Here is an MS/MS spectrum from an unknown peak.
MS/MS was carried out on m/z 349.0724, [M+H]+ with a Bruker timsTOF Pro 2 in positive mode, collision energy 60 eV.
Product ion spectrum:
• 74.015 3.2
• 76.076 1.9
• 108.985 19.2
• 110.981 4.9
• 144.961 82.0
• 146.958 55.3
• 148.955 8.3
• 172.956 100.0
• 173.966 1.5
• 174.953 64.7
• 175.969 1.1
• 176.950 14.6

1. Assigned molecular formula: C14H18Cl2N2O4
2. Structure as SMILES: CC(O)CNC(=O)C(NC(=O)c1cc(Cl)ccc1Cl)C(C)O
3. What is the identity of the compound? 2-[(2,5-dichlorophenyl)formamido]-3-hydroxy-N-[(2S)-2-hydroxypropyl]butanamide
